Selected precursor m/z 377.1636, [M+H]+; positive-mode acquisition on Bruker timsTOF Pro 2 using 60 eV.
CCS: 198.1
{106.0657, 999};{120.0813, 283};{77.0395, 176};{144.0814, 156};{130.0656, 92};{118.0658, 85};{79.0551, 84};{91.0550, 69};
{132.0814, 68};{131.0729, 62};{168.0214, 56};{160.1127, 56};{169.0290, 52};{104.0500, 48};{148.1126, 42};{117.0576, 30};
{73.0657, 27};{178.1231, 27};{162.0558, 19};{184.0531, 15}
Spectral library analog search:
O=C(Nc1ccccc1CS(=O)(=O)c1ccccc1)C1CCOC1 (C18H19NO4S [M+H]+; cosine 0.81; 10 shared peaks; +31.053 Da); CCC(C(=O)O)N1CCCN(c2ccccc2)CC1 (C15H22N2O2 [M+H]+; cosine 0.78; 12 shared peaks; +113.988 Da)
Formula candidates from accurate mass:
C18H30ClO4P (-1.9 ppm), C20H25ClN2O3 (+2.5 ppm), C18H21FN4O4 (+4.4 ppm), C11H18F2N10O3 (+8.5 ppm), C20H22F2N2O3 (-9.4 ppm); 102 CHNOPSFCl formulas within 10 ppm
What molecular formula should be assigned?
C20H25ClN2O3
What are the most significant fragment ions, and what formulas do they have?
144.0814 C10H10N+; 130.0656 C9H8N+; 120.0813 C8H10N+; 106.0657 C7H8N+; 77.0395 C6H5+
Degree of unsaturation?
9
SMILES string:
CCC(O)CN(CC(=O)Nc1cc(C)c(Cl)cc1OC)c1ccccc1
Structure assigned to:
N-(4-chloro-2-methoxy-5-methylphenyl)-2-[(2-hydroxybutyl)(phenyl)amino]acetamide
